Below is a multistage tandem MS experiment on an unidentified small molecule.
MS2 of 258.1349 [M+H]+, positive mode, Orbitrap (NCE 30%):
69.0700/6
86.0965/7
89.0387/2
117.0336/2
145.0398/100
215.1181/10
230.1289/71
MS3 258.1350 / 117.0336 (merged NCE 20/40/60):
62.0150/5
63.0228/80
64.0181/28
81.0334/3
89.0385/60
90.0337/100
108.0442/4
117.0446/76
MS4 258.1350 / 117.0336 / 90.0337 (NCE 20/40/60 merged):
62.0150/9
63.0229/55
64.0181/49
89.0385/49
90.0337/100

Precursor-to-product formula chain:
C13H16N5O+, minus C5H11N5 gives C8H5O+
Q: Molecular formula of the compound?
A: C13H15N5O
Q: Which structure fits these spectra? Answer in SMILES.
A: CC1CCCN1C(=O)c1ccc(-c2nn[nH]n2)cc1
